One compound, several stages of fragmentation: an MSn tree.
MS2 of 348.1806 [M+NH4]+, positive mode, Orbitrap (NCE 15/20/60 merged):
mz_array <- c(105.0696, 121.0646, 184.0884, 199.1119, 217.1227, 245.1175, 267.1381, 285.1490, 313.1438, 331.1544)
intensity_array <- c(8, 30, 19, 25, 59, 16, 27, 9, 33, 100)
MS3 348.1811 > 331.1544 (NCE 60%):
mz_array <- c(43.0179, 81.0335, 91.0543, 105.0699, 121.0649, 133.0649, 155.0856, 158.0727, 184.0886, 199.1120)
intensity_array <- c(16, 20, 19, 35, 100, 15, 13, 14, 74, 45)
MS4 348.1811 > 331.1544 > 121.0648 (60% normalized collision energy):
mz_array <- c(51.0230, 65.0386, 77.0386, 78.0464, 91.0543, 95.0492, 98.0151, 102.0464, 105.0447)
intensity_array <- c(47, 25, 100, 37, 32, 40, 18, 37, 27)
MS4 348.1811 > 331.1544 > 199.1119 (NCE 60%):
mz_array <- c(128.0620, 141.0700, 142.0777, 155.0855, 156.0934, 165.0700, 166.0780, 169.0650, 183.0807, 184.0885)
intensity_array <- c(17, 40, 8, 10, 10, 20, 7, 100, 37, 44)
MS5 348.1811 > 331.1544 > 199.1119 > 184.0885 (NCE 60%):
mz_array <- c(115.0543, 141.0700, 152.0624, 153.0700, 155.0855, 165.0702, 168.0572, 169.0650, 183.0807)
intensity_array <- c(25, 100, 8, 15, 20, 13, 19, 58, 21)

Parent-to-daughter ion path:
C19H26NO5+ -(H3N)-> C19H23O5+ -(C11H14O4)-> C8H9O+
C19H26NO5+ -(H3N)-> C19H23O5+ -(C5H8O4)-> C14H15O+ -(CH3)-> C13H12O+
FORMULA	C19H22O5
CLASS	Terpene lactones
NP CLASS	Terpenoids > Diterpenoids > Colensane and Clerodane diterpenoids
NAME	5'-(furan-3-yl)-4a-hydroxy-4,7-dimethylspiro[5,6,7,8a-tetrahydro-1H-naphthalene-8,3'-oxolane]-2,2'-dione
SMILES	CC1=CC(=O)CC2C1(O)CCC(C)C21CC(c2ccoc2)OC1=O
REPORTED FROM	Croton schiedeanus
